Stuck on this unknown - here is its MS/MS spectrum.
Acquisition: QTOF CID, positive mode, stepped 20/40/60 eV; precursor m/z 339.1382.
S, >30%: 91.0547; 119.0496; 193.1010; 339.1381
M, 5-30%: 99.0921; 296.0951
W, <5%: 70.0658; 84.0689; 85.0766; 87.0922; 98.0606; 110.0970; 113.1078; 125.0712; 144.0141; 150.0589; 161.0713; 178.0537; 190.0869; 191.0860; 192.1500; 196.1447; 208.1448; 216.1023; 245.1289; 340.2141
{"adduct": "[M+H]+", "precursor_ion": "C16H23N2O4S+", "fragments": "296.0951 C14H18NO4S+; 150.0589 C5H12NO2S+; 119.0496 C8H7O+; 99.0921 C5H11N2+; 91.0547 C7H7+", "diagnostic_ions": "91.0547 = benzyl/tropylium", "formula": "C16H22N2O4S", "rdbe": "7", "smiles": "CS(=O)(=O)CCN1CCN(C(=O)C2COc3ccccc32)CC1"}
